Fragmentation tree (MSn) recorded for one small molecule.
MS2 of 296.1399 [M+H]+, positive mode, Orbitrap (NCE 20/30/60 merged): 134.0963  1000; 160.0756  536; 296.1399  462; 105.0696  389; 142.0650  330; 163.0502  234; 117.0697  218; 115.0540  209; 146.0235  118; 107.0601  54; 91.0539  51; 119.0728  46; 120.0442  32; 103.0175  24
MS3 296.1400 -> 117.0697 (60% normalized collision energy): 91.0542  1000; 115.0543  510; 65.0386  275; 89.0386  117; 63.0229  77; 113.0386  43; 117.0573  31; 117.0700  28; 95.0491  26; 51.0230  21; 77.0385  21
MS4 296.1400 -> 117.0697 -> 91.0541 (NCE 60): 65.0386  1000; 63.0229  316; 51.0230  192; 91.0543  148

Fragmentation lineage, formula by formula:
C17H18N3O2+ -(C8H9N3O2)-> C9H9+ -(C2H2)-> C7H7+
What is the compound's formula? C17H17N3O2
Translate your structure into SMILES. c1cccc2c1CCN(C(=O)Nc1ccc(C(N)=O)cc1)C2
